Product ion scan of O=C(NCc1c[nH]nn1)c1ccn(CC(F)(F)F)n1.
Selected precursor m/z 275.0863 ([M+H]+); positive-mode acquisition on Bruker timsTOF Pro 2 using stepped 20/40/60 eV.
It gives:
{"Mz": [83.011, 106.041, 108.032, 127.031, 157.021, 176.043, 177.027, 194.054, 202.059, 218.054, 229.070, 230.054, 275.087], "relInt": [4.6, 2.4, 2.7, 3.0, 4.4, 12.7, 100.0, 9.9, 2.7, 2.4, 3.4, 19.9, 8.4], "ion": ["C2H2F3+", "C5H4N3+", "", "", "C6H3F2N2O+", "C6H5F3N3+", "C6H4F3N2O+", "C6H7F3N3O+", "", "", "", "", "C9H10F3N6O+"]}
